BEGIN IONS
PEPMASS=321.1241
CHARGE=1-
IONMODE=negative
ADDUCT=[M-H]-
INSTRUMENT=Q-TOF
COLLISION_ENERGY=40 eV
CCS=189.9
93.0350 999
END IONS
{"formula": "C19H18N2O3", "fragments": "93.0350 C6H5O-", "smiles": "c1(OCc2ccc(NC(=O)c3oc(C)nc3C)cc2)ccccc1"}
